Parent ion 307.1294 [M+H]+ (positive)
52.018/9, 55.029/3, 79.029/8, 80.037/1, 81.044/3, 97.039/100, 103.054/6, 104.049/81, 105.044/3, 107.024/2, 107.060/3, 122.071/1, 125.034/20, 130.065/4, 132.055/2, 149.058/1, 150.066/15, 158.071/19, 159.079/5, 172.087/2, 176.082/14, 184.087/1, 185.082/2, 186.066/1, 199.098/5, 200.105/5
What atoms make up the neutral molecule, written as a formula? C16H14N6O. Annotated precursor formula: C16H15N6O+. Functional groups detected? amide, benzene ring. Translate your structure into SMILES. O=C(c1cnccn1)N1CCn2c(nnc2-c2ccccc2)C1. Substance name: [3-PHENYL-5,6-DIHYDRO[1,2,4]TRIAZOLO[4,3-A]PYRAZIN-7(8H)-YL](2-PYRAZINYL)METHANONE. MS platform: Orbitrap ID-X. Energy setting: NCE 60%.
